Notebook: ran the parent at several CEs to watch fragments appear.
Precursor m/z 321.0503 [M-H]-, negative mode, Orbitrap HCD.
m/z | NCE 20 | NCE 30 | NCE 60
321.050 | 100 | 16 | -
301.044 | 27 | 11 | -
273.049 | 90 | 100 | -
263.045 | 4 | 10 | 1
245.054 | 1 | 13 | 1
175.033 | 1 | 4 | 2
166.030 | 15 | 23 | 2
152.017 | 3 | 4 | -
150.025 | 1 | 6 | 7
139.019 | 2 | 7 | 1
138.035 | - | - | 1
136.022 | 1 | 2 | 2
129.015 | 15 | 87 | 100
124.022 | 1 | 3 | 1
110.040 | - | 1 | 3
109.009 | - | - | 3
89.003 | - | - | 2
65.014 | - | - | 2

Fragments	301.044 C15H10FN2O2S-; 273.049 C14H10FN2OS-; 245.054 C13H10FN2S-
Formula	C15H12F2N2O2S
Smiles	Cc1sc(NC(=O)COc2ccc(F)cc2F)c(C#N)c1C
